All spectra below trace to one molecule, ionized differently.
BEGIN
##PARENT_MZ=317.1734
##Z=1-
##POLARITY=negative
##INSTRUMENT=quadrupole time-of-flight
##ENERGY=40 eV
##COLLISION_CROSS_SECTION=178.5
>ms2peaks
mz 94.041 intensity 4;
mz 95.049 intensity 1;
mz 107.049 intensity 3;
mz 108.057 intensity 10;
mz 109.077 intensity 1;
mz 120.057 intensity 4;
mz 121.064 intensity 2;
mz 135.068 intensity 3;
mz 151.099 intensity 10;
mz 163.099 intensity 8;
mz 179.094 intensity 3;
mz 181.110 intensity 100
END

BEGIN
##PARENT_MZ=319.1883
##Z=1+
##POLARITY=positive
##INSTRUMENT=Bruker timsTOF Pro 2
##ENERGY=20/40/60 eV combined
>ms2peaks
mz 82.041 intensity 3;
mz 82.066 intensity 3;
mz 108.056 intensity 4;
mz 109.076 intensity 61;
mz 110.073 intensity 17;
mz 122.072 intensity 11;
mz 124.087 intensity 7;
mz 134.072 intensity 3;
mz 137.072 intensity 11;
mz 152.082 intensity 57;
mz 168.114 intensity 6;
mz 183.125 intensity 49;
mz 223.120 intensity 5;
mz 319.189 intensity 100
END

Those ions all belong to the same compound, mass 318.1807 from 317.1734 as [M-H]-, 318.1810 from 319.1883 as [M+H]+.
formula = C15H22N6O2
fragments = from the [M+H]+ precursor, 183.125 C8H15N4O+, 152.082 C7H10N3O+, 122.072 C6H8N3+, 110.073 C5H8N3+, 109.076 C6H9N2+
smiles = Cc1cc(C)n(CC(=O)N(C)CC2OCCC2c2ncn[nH]2)n1
